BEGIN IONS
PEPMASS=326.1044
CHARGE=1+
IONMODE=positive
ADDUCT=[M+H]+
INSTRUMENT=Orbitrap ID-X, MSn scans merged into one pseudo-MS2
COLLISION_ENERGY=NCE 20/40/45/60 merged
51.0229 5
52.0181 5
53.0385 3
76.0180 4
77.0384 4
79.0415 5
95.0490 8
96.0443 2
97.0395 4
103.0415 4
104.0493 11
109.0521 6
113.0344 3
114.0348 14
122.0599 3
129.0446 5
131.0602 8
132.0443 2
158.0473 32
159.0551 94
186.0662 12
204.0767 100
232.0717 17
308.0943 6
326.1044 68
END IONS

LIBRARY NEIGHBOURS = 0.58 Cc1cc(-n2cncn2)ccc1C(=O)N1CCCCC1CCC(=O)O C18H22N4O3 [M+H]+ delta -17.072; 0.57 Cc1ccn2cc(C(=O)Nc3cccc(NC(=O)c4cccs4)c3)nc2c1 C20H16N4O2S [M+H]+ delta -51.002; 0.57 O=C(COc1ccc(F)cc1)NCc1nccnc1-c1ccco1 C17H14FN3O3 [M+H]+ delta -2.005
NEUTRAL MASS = 325.0975
CANDIDATE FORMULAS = C13H16ClF4N3 (+0.7 ppm), C16H12FN5O2 (-1.2 ppm), C11H13ClFN9 (+1.5 ppm); 30 CHNOPSFCl formulas within 5 ppm
FORMULA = C16H12FN5O2
PRECURSOR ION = C16H13FN5O2+
FRAGMENTS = 308.0943 C16H11FN5O+; 186.0662 C10H8N3O+; 104.0493 C7H6N+; 97.0395 C4H5N2O+; 77.0384 C6H5+
GROUPS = amide, pyridine, pyrimidine, aryl fluoride
NAME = Auglurant
SMILES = c1c(Oc2cncnc2)cc(C(=O)Nc2ccc(F)cn2)nc1C
